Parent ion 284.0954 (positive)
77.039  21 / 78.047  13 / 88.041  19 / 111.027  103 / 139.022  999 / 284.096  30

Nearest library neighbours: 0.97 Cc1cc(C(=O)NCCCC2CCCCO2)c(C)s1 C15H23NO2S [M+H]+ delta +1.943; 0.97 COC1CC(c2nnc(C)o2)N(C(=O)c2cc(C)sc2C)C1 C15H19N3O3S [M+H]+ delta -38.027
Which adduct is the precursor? [M+H]+
Monoisotopic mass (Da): 283.0878
Which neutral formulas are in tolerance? C13H17NO4S (+1.0 ppm), C14H10FN5O (+4.2 ppm), C7H18N5O3PS (+4.7 ppm), C9H16F2N3O3P (-5.7 ppm), C17H9N5 (+8.2 ppm); 27 CHNOPSFCl formulas within 10 ppm
Neutral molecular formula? C13H17NO4S
Identify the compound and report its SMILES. Cc1cc(C(=O)N2CCOC(CC(=O)O)C2)c(C)s1
MS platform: Bruker timsTOF Pro 2
CE: 20/40/60 eV combined
Collision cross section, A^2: 161.2
